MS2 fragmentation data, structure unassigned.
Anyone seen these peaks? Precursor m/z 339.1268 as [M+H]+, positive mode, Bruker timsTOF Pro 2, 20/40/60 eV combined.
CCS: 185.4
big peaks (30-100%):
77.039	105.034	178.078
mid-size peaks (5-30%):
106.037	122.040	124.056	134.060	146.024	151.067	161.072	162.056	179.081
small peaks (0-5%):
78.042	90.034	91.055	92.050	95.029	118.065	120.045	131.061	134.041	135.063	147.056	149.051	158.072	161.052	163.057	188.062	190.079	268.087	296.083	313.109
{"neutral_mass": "338.1179", "fragments": "178.078 C9H9FN3+, 162.056 C9H8NO2+, 134.060 C8H8NO+, 105.034 C7H5O+, 77.039 C6H5+", "formula": "C18H15FN4O2", "rdbe": "13", "smiles": "c1ccccc1C(=O)NCC(=O)Nc1cnn(-c2ccccc2F)c1", "name": "N-[1-(2-fluorophenyl)-1H-pyrazol-4-yl]-2-(phenylformamido)acetamide"}
